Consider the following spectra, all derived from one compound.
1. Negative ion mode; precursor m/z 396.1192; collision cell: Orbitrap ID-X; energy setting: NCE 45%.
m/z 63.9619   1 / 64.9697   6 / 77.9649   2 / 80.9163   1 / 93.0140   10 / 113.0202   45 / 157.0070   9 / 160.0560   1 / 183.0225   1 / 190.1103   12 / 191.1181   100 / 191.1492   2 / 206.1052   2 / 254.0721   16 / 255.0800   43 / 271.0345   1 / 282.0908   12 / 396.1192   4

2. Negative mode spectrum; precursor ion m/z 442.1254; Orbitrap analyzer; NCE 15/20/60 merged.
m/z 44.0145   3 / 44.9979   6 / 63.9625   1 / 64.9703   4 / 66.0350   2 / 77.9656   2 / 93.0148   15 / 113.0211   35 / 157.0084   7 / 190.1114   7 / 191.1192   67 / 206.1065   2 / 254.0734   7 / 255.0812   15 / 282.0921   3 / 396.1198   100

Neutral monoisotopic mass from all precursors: 397.1265 from 396.1192 as [M-H]-; 397.1272 from 442.1254 as [M+HCOO]-.
Formula: C18H21F2N3O3S
Fragments: from the [M+HCOO]- precursor, 396.1198 C18H20F2N3O3S-, 255.0812 C11H15N2O3S-, 191.1192 C11H15N2O-, 113.0211 C6H3F2-, 93.0148 C6H2F-
Smiles: O=C1c2cc(S(=O)(=O)NCc3ccc(F)cc3F)cn2CCN1CC(C)C
